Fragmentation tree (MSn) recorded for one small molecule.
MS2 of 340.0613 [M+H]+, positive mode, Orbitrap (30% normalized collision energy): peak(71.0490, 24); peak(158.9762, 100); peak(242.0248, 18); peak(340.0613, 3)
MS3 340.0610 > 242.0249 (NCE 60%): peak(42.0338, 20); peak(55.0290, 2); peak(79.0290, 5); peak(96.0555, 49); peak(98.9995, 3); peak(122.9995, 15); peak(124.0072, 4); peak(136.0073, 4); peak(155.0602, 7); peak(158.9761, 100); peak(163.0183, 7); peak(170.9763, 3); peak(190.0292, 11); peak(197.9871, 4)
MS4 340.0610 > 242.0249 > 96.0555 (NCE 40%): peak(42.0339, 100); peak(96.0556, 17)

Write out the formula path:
C15H16Cl2N3O2+ -(C5H6O2)-> C10H10Cl2N3+ -(C6H4Cl2)-> C4H6N3+
{"formula": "C15H15Cl2N3O2", "smiles": "O=C(Nc1cnn(Cc2ccc(Cl)c(Cl)c2)c1)C1CCCO1"}
